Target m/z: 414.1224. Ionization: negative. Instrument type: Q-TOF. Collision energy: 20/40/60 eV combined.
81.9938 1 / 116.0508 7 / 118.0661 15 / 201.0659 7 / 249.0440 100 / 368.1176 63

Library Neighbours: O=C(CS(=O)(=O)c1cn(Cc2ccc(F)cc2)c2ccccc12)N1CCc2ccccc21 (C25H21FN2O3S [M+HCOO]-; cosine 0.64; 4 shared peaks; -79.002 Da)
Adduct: [M+HCOO]-
Candidate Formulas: C20H20ClN3O2 (-0.6 ppm), C17H24Cl2F3N (+1.1 ppm), C18H24FNO2S2 (+2.6 ppm), C17H21ClFN3O3 (-3.7 ppm); 93 CHNOPSFCl formulas within 10 ppm
Formula: C20H20ClN3O2
Precursor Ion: C21H21ClN3O4-
Smiles: O=C(NCC(=O)N1CCc2ccccc21)N1CCc2cc(Cl)ccc2C1
